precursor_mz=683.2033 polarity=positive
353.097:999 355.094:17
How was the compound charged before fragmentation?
[2M+Na]+
What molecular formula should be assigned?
C14H22N2O3S2
What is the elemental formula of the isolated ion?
C28H44N4NaO6S4+
Instrument:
Bruker timsTOF Pro 2
Which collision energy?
20 eV
Collision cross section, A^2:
255.7
